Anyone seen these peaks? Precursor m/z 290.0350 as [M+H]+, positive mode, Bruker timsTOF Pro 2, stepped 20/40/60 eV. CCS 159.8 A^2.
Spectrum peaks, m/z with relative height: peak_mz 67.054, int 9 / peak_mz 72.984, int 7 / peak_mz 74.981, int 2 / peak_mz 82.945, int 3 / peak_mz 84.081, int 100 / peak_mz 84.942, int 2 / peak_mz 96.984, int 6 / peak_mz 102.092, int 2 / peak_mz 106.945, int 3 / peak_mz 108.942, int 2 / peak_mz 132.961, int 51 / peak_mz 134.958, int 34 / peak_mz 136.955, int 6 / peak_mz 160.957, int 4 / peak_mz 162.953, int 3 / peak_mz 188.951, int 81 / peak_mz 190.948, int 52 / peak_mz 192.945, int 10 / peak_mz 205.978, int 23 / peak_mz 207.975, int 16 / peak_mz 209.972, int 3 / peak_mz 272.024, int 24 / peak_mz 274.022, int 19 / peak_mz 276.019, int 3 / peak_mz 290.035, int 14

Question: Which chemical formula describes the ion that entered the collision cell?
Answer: C12H14Cl2NO3+
Question: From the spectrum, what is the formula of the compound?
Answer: C12H13Cl2NO3
Question: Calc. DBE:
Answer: 6
Question: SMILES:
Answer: O=C(NC1CCCC1O)c1cc(Cl)cc(Cl)c1O
Question: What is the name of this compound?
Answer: 3,5-dichloro-2-hydroxy-N-[(1S,2S)-2-hydroxycyclopentyl]benzamide
